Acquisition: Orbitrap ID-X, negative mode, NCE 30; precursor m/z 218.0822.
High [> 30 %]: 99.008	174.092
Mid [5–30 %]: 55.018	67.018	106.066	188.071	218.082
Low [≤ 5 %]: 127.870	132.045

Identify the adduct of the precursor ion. [M-H]-. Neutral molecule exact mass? 219.0895. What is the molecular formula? C12H13NO3. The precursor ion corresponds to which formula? C12H12NO3-. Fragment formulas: 174.092 C11H12NO-, 106.066 C7H8N-, 99.008 C4H3O3-. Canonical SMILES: C(=O)(O)C1CC(=O)N(c2ccccc2C)C1.
